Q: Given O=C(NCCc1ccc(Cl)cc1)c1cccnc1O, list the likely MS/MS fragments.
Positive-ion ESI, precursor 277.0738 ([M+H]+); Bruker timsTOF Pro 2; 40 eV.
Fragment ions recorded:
Peak m/z	relative abundance [%]	Ion
122.0241	100	C6H4NO2+
94.0289	29	C5H4NO+
139.0314	29	C8H8Cl+
103.0545	28	C8H7+
77.0384	3	C6H5+
66.0336	2	C4H4N+
Ion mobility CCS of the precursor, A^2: 162.4
